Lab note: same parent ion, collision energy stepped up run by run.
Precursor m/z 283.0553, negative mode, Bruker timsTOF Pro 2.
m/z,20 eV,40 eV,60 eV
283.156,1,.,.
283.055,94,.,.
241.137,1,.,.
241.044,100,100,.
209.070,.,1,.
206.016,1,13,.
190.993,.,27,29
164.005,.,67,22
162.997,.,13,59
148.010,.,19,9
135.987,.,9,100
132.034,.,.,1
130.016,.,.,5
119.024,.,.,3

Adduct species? [M-H]-. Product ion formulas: 241.044 C13H9N2OS-, 206.016 C9H6N2O2S-, 190.993 C8H3N2O2S-, 164.005 C7H4N2OS-, 162.997 C7H3N2OS-, 148.010 C7H4N2S-. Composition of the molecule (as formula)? C15H12N2O2S. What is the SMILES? CC(=O)Nc1nc2ccc(Oc3ccccc3)cc2s1.
